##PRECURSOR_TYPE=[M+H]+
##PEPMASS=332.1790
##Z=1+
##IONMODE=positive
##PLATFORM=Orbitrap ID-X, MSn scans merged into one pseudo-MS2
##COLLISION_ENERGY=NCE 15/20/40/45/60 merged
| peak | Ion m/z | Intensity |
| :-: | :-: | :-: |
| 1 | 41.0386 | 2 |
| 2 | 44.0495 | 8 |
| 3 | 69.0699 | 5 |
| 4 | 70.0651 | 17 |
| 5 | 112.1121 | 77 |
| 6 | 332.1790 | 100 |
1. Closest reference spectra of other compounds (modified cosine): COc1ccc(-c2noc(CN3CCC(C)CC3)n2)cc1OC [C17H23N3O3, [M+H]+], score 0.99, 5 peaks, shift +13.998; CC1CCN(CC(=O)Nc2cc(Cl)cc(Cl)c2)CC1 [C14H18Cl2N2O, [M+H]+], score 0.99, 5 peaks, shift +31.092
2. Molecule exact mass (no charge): 331.1718
3. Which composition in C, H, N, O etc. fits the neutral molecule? C18H25N3OS
4. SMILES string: CC1CCN(CC(=O)Nc2sc3c(c2C#N)C(C)CCC3)CC1
